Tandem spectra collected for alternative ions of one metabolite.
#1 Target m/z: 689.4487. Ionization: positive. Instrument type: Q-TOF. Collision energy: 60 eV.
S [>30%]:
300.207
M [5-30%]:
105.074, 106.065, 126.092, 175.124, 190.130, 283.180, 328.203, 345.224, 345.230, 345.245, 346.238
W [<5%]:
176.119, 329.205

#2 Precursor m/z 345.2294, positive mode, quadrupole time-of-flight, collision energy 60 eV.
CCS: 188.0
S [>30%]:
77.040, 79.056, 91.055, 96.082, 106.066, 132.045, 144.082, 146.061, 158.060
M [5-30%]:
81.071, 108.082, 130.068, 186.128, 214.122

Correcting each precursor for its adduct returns 344.2207 from 689.4487 as [2M+H]+; 344.2221 from 345.2294 as [M+H]+.
formula: C19H28N4O2
fragments: from the [M+H]+ precursor, 132.045 C8H6NO+, 106.066 C7H8N+, 96.082 C6H10N+, 91.055 C7H7+, 79.056 C6H7+
smiles: C1C(N)CCCC1C(=O)Nc1cccc(CN2CCCC2C(N)=O)c1
name: 1-{[3-(3-aminocyclohexaneamido)phenyl]methyl}pyrrolidine-2-carboxamide
